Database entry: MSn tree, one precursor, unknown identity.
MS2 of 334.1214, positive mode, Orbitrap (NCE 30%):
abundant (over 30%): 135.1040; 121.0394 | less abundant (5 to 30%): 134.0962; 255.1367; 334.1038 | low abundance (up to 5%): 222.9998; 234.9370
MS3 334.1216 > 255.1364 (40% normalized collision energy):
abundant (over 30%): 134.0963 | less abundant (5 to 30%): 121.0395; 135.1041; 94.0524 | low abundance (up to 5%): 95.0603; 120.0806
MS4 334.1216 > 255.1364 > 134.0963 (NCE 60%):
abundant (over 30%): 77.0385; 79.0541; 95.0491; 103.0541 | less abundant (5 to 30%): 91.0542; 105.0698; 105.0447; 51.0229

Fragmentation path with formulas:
C16H20N3O3S+ -(CH3O2S)-> C15H17N3O+ -(C6H5N2O)-> C9H12N+
{"adduct": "[M+H]+", "formula": "C16H19N3O3S", "smiles": "Cc1ccc(C)c(N(CC(=O)Nc2cccnc2)S(C)(=O)=O)c1"}
